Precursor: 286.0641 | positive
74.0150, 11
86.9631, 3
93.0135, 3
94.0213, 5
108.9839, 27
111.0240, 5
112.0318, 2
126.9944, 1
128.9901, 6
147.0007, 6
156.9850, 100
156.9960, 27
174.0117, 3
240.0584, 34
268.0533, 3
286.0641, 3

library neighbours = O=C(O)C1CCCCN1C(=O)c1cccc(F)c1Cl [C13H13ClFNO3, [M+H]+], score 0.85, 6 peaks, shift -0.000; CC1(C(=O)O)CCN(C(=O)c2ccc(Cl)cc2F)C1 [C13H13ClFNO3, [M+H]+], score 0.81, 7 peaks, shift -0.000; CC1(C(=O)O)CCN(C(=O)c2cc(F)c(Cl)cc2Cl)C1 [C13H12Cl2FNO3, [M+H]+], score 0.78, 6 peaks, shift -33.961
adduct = [M+H]+
neutral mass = 285.0568
formula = C13H13ClFNO3
precursor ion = C13H14ClFNO3+
fragments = 240.0584 C12H12ClFNO+, 156.9850 C7H3ClFO+, 128.9901 C6H3ClF+, 108.9839 C6H2Cl+, 74.0150 C6H2+
rdbe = 7
smiles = O=C(NC1(C(=O)O)CCCC1)c1cc(Cl)ccc1F
instrument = Orbitrap ID-X, MSn scans merged into one pseudo-MS2
collision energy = stepped or merged NCE 15/20/40/60
